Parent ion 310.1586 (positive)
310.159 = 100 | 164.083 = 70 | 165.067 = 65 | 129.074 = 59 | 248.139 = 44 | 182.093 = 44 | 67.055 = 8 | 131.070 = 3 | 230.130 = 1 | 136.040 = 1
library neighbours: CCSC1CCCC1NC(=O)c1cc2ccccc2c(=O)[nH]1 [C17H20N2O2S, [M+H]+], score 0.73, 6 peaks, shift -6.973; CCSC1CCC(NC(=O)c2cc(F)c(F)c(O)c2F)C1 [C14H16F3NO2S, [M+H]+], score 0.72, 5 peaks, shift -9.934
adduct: [M+H]+
neutral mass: 309.1511
formula: C15H23N3O2S
fragments: 248.139 C13H18N3O2+; 182.093 C8H12N3O2+; 165.067 C8H9N2O2+; 164.083 C8H10N3O+; 129.074 C7H13S+; 67.055 C5H7+
groups: amide; thioether
smiles: CCSC1CCC(NC(=O)c2c(C)c(C)nn(C)c2=O)C1
name: N-[3-(ethylsulfanyl)cyclopentyl]-2,5,6-trimethyl-3-oxo-2,3-dihydropyridazine-4-carboxamide
instrument: Bruker timsTOF Pro 2
collision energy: 20 eV
ccs: 170.9
